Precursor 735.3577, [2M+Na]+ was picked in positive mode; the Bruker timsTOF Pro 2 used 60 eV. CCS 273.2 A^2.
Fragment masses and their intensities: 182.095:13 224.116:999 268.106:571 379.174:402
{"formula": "C19H24N4O3", "fragments": "379.174 C19H24N4NaO3+; 224.116 C12H15N3Na+", "groups": "carboxylic acid, amide, benzene ring, piperidine", "smiles": "c1(C(=O)N2CCCCC2C(=O)O)nc(C)n(-c2ccccc2C(C)C)n1"}
